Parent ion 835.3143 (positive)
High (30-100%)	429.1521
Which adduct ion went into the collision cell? [2M+Na]+
What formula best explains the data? C20H21F3N4O2
MS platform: Bruker timsTOF Pro 2
Collision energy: 20 eV
Collision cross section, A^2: 283.4
